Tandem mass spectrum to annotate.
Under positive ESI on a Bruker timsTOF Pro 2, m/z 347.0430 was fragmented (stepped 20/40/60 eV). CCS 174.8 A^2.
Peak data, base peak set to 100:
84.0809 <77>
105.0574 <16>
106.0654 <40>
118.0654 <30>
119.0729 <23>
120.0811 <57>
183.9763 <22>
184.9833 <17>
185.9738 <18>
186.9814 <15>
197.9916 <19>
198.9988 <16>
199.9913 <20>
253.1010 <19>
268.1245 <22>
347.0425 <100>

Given [M+H]+, one obtains M = 347.0430 - 1.0073 = 346.0357 Da.
Allowing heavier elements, C13H19BrN2O2S fits at +1.9 ppm (RDBE 5).
Explaining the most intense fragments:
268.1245 C13H20N2O2S+, loss of a bromine radical (Br)
197.9916 C8H9BrN+, loss of C5H11NO2S
183.9763 C7H7BrN+, loss of C6H13NO2S
120.0811 C8H10N+, loss of C5H10BrNO2S
119.0729 C8H9N+, loss of C5H11BrNO2S
118.0654 C8H8N+, loss of C5H12BrNO2S
84.0809 C5H10N+, loss of C8H10BrNO2S; tetrahydropyridinium (piperidine type)
The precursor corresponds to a C13H19BrN2O2S species with structure CN(C)c1ccc(Br)c(S(=O)(=O)N2CCCCC2)c1.
